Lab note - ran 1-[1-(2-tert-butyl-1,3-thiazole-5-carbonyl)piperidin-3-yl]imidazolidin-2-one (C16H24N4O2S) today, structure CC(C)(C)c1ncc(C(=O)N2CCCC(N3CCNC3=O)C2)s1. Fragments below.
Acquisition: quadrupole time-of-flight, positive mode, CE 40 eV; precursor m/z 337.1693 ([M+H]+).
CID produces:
168.0486 999 | 140.0539 583 | 83.9910 165 | 196.1094 114 | 153.1035 55 | 251.1219 52 | 99.0561 49 | 110.0610 31 | 152.1191 25 | 87.0561 23
CCS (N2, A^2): 181.3
